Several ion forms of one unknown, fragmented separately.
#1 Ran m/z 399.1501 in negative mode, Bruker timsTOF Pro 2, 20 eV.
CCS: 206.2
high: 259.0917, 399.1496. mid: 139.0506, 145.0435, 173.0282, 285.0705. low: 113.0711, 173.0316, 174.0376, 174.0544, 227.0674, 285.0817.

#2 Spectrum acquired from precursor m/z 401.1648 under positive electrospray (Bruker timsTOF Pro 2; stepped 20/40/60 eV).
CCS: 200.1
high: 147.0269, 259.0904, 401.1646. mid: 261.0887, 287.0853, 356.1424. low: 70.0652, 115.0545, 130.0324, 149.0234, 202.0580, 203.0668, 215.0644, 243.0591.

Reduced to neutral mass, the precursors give 400.1574 from 399.1501 as [M-H]-, 400.1575 from 401.1648 as [M+H]+.
From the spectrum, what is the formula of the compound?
C20H24N4O3S
MS2 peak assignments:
from the [M+H]+ precursor, 356.1424 C19H22N3O2S+; 287.0853 C15H15N2O2S+; 259.0904 C14H15N2OS+; 215.0644 C12H11N2S+
Predicted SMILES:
NC(=O)C1CCCN1C(=O)Cc1sc(N2CCOCC2)nc1-c1ccccc1
